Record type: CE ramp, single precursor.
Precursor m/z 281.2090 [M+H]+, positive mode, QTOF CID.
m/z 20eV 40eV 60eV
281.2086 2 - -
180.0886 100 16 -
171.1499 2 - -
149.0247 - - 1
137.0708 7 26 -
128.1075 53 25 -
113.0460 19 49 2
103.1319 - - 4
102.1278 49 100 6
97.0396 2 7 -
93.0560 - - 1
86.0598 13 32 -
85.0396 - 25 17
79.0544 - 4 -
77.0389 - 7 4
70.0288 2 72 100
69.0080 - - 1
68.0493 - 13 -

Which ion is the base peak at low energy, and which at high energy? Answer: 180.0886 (C7H10N5O+) and 70.0288 (C3H4NO+), respectively.
Question: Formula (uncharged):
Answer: C13H24N6O
Question: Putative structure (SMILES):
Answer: C(C)(NC(=O)N(CCC)CCC)c1nnnn1C1CC1
